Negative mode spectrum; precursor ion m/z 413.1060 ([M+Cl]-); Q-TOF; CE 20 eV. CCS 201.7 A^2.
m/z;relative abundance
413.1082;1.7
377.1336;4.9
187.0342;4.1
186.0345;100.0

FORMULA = C17H22N4O4S
FRAGMENTS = 186.0345 C6H8N3O2S-
SMILES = CNS(=O)(=O)c1ccc(NC(=O)NC(CCCO)c2ccccc2)nc1
